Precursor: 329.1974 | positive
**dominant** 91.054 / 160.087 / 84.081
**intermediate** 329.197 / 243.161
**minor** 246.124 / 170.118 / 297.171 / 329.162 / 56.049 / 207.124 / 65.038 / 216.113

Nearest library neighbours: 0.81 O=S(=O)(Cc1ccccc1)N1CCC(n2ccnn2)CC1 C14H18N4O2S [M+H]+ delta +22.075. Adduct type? [M+H]+. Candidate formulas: C10H26ClFN8O (-0.3 ppm), C18H24N4O2 (+0.6 ppm), C15H28ClF3N2 (+2.5 ppm), C15H25FN4O3 (-2.9 ppm), C17H28O6 (+4.7 ppm); 16 CHNOPSFCl formulas within 5 ppm. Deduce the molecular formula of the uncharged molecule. C18H24N4O2. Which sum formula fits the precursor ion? C18H25N4O2+. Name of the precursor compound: 1-[2-(4-BENZYL-4H-1,2,4-TRIAZOL-3-YL)PIPERIDIN-1-YL]-3-METHOXYPROPAN-1-ONE. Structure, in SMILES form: COCCC(=O)N1CCCCC1c1nncn1Cc1ccccc1. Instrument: Orbitrap ID-X. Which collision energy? merged NCE 20/30/60.
